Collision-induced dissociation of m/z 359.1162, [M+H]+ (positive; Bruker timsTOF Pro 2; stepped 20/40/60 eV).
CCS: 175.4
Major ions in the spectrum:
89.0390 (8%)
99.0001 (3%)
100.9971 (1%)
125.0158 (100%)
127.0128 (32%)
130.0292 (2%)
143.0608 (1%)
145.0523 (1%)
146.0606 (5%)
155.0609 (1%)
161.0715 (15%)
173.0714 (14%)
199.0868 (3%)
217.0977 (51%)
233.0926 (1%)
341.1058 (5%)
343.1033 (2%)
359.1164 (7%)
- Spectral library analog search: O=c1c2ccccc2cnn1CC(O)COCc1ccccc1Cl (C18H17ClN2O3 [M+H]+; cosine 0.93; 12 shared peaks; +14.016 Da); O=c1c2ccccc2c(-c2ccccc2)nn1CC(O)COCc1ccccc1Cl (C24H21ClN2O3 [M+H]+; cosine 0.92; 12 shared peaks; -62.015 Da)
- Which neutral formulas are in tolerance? C19H19ClN2O3 (+1.4 ppm), C12H21F2N2O6P (-4.5 ppm), C13H21ClF2N2O5 (-5.0 ppm); 106 CHNOPSFCl formulas within 10 ppm
- Candidate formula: C19H19ClN2O3
- Write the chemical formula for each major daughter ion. 217.0977 C12H13N2O2+; 173.0714 C10H9N2O+; 161.0715 C9H9N2O+; 125.0158 C7H6Cl+; 89.0390 C7H5+
- Product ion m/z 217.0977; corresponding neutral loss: C7H7ClO
- Structural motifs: alcohol; benzene ring; aryl chloride
- Predicted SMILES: Cc1nn(CC(O)COCc2ccccc2Cl)c(=O)c2ccccc12
- Structure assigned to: 2-{3-[(2-chlorophenyl)methoxy]-2-hydroxypropyl}-4-methyl-1,2-dihydrophthalazin-1-one
